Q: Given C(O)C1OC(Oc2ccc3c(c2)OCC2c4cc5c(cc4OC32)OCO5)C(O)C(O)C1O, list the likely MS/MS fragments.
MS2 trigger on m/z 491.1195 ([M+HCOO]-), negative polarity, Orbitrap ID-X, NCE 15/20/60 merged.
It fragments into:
	m/z 44.9978 (I 100) <CHO2->
	m/z 109.0290 (I 2) <C6H5O2->
	m/z 133.0292 (I 2) <C8H5O2->
	m/z 145.0290 (I 2) <C9H5O2->
	m/z 207.0500 (I 4)
	m/z 211.0757 (I 3) <C14H11O2->
	m/z 213.0549 (I 2) <C13H9O3->
	m/z 240.0415 (I 3) <C14H8O4->
	m/z 254.0574 (I 13) <C15H10O4->
	m/z 255.0651 (I 8) <C15H11O4->
	m/z 268.0361 (I 3) <C15H8O5->
	m/z 283.0597 (I 91) <C16H11O5->
	m/z 445.1108 (I 3) <C22H21O10->
	m/z 491.1172 (I 25)
